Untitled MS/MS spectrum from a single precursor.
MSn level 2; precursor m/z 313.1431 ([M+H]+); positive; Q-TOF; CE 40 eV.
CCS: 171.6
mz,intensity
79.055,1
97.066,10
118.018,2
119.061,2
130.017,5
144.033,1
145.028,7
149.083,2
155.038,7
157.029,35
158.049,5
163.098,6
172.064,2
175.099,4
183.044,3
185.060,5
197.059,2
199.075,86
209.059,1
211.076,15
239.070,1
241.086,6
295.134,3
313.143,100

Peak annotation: 241.086 C10H14ClN4O+; 175.099 C9H11N4+; 163.098 C8H11N4+; 130.017 C4H5ClN3+; 97.066 C6H9O+. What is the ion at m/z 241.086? C10H14ClN4O+. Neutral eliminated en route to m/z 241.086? C4H8O. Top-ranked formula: C14H21ClN4O2. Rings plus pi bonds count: 6. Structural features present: aniline nitrogen, morpholine, pyrimidine, aryl chloride. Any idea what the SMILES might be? CC1(C)CN(c2ncnc(N)c2Cl)CC2(CCCOC2)O1.
